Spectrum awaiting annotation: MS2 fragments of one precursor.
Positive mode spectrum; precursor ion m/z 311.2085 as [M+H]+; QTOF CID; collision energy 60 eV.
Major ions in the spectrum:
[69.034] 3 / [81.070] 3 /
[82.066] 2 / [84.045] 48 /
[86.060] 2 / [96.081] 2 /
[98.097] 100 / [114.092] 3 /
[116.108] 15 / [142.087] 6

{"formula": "C15H26N4O3", "name": "2,6-dimethyl-N-{3-[3-(propan-2-yl)-1,2,4-oxadiazol-5-yl]propyl}morpholine-4-carboxamide", "smiles": "CC1CN(C(=O)NCCCc2nc(C(C)C)no2)CC(C)O1"}
